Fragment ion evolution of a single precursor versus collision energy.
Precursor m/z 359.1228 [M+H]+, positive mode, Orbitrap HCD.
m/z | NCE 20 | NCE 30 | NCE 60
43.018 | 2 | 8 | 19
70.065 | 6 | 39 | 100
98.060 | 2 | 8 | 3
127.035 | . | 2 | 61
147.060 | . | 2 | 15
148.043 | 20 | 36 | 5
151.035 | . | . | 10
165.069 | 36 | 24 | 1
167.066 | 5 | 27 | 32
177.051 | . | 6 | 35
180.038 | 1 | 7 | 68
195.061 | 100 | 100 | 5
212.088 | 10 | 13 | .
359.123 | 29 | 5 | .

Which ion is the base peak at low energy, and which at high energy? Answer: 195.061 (C11H9F2O+) and 70.065 (C4H8N+), respectively.
FRAGMENTS: 212.088 C11H12F2NO+, 195.061 C11H9F2O+, 180.038 C10H6F2O+, 167.066 C10H9F2+, 165.069 C5H13N2O2S+, 148.043 C5H10NO2S+, 147.060 C10H8F+, 127.035 C7H5F2+
FORMULA: C16H20F2N2O3S
SMILES: CC1(c2ccc(F)c(F)c2)CC1C(=O)NC1CC(NS(C)(=O)=O)C1
